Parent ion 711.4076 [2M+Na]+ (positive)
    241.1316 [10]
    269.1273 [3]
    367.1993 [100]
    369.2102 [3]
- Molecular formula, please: C20H28N2O3
- Write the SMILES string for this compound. Cc1ccccc1C(=O)NC1CCN(C(=O)C2(O)CCCCC2)CC1
- Which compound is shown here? N-[1-(1-hydroxycyclohexanecarbonyl)piperidin-4-yl]-2-methylbenzamide
- MS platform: Bruker timsTOF Pro 2
- CE: 20/40/60 eV combined
- Collision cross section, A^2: 259.3
